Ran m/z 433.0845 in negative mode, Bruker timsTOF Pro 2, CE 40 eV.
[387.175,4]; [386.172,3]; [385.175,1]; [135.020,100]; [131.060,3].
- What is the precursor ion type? [M-H]-
- Neutral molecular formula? C20H20Cl2N4O3
- Annotated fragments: 135.020 C6H3N2O2-
- Translate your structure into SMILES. O=C(Nc1ccc(Cl)c(Cl)c1)C1CCCCN1CCn1c(=O)oc2cccnc21
